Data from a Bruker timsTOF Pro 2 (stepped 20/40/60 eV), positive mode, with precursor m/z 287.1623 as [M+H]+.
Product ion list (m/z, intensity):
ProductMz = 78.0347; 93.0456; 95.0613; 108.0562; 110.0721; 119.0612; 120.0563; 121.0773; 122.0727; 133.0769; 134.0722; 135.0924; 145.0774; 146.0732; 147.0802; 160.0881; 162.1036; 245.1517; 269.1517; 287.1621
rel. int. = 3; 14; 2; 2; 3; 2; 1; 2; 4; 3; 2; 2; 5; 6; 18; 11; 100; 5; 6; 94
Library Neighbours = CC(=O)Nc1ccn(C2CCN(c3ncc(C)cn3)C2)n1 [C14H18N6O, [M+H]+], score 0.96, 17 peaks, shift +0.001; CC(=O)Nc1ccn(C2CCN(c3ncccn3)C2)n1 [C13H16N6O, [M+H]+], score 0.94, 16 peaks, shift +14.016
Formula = C14H18N6O
Smiles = CC(=O)Nc1ccn(C2CCN(c3nccc(C)n3)C2)n1
Name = N-{1-[1-(4-methylpyrimidin-2-yl)pyrrolidin-3-yl]-1H-pyrazol-3-yl}acetamide
